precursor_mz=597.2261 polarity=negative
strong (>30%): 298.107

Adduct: [2M-H]-
Formula: C17H17NO4
Precursor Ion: C34H33N2O8-
Fragments: 298.107 C17H16NO4-
Instrument: Bruker timsTOF Pro 2
Collision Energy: 20 eV
Ccs: 231.9
